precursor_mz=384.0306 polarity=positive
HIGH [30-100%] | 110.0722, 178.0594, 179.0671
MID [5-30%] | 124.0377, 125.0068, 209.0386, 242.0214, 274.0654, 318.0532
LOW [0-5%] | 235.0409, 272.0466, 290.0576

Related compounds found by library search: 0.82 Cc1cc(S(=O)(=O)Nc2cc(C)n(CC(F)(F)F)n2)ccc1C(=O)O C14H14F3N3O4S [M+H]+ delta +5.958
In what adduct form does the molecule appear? [M+H]+
Best-fit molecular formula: C12H12F3N3O4S2
Calculated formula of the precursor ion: C12H13F3N3O4S2+
Can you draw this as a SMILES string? Cc1cc(S(=O)(=O)Nc2cc(C)n(CC(F)(F)F)n2)sc1C(=O)O
What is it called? 3-methyl-5-{[5-methyl-1-(2,2,2-trifluoroethyl)-1H-pyrazol-3-yl]sulfamoyl}thiophene-2-carboxylic acid
MS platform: Bruker timsTOF Pro 2
Energy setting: 40 eV
Collision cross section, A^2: 179.0
